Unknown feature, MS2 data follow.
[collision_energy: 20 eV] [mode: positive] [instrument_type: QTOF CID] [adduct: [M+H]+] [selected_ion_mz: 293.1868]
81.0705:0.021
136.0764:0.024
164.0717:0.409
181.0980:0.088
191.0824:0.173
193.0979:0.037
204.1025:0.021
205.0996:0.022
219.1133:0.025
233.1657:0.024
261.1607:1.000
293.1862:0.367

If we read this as [M+H]+, the neutral should be 293.1868 - 1.0073 = 292.1795 Da.
Formula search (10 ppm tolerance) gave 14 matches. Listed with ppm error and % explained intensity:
C9H24N8OS +0.5 ppm, 97%
C16H24N2O3 +2.8 ppm, 99%
C11H25ClN6O +5.8 ppm, 98%
C10H25N6O2P +6.4 ppm, 59%
The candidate C16H24N2O3 wins on explained fragment intensity; error +2.8 ppm, RDBE 6.
Main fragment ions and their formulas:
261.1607 C15H21N2O2+, loss of methanol (CH4O)
193.0979 C10H13N2O2+, loss of C6H12O
191.0824 C10H11N2O2+, loss of C6H14O
181.0980 C9H13N2O2+, loss of C7H12O
164.0717 C9H10NO2+, loss of C7H15NO
Structural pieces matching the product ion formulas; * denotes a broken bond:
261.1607 *C(C)(CNC(=O)c1cc(O)nc(C(C)C)c1)C1CC1
193.0979 *CNC(=O)c1cc(O)nc(C(C)C)c1
191.0824 *CNC(=O)c1cc(O)nc(C(C)C)c1
181.0980 *NC(=O)c1cc(O)nc(C(C)C)c1
Formula C16H24N2O3 - structure COC(C)(CNC(=O)c1cc(O)nc(C(C)C)c1)C1CC1.
Stereochemistry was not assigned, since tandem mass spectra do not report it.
